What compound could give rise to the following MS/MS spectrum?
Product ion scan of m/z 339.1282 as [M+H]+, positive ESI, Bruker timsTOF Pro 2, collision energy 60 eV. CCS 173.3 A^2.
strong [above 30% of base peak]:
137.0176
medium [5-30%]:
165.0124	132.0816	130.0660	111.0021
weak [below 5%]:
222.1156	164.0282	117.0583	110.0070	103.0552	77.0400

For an [M+H]+ ion, the uncharged species has mass 339.1282 - 1.0073 = 338.1209 Da.
Of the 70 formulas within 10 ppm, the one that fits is C18H18N4OS (+2.3 ppm, RDBE 12).
Interpreting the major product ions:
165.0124 C7H5N2OS+, loss of C11H14N2
137.0176 C6H5N2S+, loss of C12H14N2O
132.0816 C9H10N+, loss of C9H9N3OS
130.0660 C9H8N+, loss of C9H11N3OS
117.0583 C8H7N+, loss of C10H12N3OS
Pieces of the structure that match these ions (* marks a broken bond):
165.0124 *C(=O)Cc1cn2ccsc2n1
137.0176 *Cc1cn2ccsc2n1
132.0816 *Cn1ccc2ccccc21
130.0660 *Cn1ccc2ccccc21
The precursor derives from 2-{imidazo[2,1-b][1,3]thiazol-6-yl}-N-[3-(1H-indol-1-yl)propyl]acetamide (C18H18N4OS), SMILES O=C(Cc1cn2ccsc2n1)NCCCn1ccc2ccccc21.
